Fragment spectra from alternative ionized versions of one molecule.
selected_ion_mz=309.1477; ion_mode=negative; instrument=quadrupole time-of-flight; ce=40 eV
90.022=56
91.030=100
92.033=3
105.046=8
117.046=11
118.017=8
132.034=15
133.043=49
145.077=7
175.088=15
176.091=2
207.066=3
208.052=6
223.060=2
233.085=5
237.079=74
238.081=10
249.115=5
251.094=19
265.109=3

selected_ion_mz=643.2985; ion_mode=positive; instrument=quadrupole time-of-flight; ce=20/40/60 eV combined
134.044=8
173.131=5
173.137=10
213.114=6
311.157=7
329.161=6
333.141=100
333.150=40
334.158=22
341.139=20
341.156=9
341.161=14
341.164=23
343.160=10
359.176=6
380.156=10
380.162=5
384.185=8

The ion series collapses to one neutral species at 310.1550 from 309.1477 as [M-H]-; 310.1546 from 643.2985 as [2M+Na]+.
formula: C16H18N6O
fragments: from the [M-H]- precursor, 237.079 C13H9N4O-; 175.088 C10H11N2O-; 145.077 C9H9N2-; 117.046 C7H5N2-; 105.046 C6H5N2-
smiles: CCCNc1ccccc1NC(=O)c1cnc2c(c1)nnn2C
